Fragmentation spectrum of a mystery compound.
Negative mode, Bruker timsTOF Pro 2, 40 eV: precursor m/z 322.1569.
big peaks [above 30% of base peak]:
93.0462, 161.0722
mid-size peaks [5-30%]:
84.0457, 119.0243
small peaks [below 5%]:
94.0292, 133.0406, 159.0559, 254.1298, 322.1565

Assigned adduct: [M-H]-. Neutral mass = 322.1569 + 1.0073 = 323.1642 Da.
Formula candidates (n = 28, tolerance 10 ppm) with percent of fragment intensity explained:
C16H22FN3O3 -1.1 ppm, 99%
C19H21N3O2 +2.5 ppm, 100%
C12H18FN9O +7.2 ppm, 100%
C16H25N3O2S -8.0 ppm, 99%
Candidate C19H21N3O2 preferred (+2.5 ppm, RDBE 11); candidates such as C12H18FN9O achieve the same coverage only with more heteroatom kinds.
Fragment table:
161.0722 C9H9N2O-, loss of C10H11NO
159.0559 C9H7N2O-, loss of C10H13NO
119.0243 C6H3N2O-, loss of C13H17NO
93.0462 C5H5N2-, loss of C14H15NO2
84.0457 C4H6NO-, loss of C15H14N2O
Taken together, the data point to Cc1cc(C)cc(CNC(=O)c2ccnc(NC(=O)C3CC3)c2)c1 (C19H21N3O2).
